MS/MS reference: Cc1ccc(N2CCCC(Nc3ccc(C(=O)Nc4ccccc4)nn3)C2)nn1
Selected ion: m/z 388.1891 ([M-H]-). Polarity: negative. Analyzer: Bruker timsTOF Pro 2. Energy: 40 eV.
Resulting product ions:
{"mass": [92.0498, 94.0396, 107.0602, 108.0571, 118.0426, 160.0896, 174.0660, 201.1009, 213.0775, 214.0852, 269.1502, 388.1883], "RelativeIntensity": [7, 33, 9, 49, 6, 5, 20, 10, 100, 10, 33, 37], "label": ["C6H6N-", "C4H4N3-", "C6H7N2-", "C5H6N3-", "C6H4N3-", "C9H10N3-", "C9H8N3O-", "", "C11H9N4O-", "", "C14H17N6-", "C21H22N7O-"]}
CCS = 230.2
